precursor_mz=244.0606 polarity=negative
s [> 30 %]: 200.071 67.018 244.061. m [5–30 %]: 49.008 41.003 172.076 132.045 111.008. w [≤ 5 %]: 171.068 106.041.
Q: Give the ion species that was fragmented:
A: [M-H]-
Q: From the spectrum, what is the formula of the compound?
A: C13H11NO4
Q: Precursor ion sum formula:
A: C13H10NO4-
Q: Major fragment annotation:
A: 200.071 C12H10NO2-, 172.076 C11H10NO-, 132.045 C8H6NO-, 67.018 C4H3O-, 49.008 C4H-
Q: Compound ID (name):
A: 2-(furan-2-amido)-3-methylbenzoic acid
Q: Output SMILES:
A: Cc1cccc(C(=O)O)c1NC(=O)c1ccco1
Q: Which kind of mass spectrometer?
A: Orbitrap ID-X
Q: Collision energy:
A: stepped or merged NCE 20/30/60
